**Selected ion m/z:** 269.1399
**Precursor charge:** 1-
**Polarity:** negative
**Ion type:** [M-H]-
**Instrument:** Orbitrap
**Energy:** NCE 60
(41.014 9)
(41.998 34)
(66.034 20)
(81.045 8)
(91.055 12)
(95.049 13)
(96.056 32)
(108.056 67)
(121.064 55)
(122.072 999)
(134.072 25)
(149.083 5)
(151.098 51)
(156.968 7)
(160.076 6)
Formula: C15H18N4O
Smiles: Cc1nc(C2CCN(C(=O)c3ccccc3C)C2)n[nH]1
